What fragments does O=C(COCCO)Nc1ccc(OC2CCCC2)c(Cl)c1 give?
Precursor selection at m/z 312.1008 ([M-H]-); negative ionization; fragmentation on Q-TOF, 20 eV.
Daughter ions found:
140.999: I = 486
167.986: I = 174 = C7H3ClNO2-
210.069: I = 215 = C11H13ClNO-
243.031: I = 999 = C10H10ClNO4-
312.102: I = 491 = C15H19ClNO4-
CCS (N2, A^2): 178.5
